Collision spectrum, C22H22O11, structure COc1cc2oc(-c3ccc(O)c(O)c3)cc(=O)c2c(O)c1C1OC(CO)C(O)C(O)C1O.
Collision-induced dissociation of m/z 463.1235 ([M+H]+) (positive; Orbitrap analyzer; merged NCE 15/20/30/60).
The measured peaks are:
strong (>30%): 283.0602 [C16H11O5+] 313.0706 [C17H13O6+] 343.0808 [C18H15O7+] 367.0805 [C20H15O7+] 397.0914 [C21H17O8+] 409.0914 [C22H17O8+] 427.1017 [C22H19O9+] 445.1124 [C22H21O10+]
